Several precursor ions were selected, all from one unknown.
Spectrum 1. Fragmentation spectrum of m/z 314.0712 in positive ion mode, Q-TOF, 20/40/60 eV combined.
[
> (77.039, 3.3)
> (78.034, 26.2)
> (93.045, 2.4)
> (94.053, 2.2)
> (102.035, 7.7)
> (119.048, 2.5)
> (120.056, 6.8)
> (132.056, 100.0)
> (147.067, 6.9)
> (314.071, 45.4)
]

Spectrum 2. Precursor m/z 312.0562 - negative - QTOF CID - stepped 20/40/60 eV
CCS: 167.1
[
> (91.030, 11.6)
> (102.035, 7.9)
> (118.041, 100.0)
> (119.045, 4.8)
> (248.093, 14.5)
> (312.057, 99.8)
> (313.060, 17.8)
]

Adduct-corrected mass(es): 313.0639 from 314.0712 as [M+H]+; 313.0635 from 312.0562 as [M-H]-.
{"formula": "C14H11N5O2S", "fragments": "from the [M+H]+ precursor, 147.067 C7H7N4+, 132.056 C7H6N3+, 120.056 C6H6N3+, 102.035 C7H4N+, 77.039 C6H5+", "name": "2-cyano-N-({[1,2,4]triazolo[4,3-a]pyridin-3-yl}methyl)benzene-1-sulfonamide", "smiles": "N#Cc1ccccc1S(=O)(=O)NCc1nnc2ccccn12"}
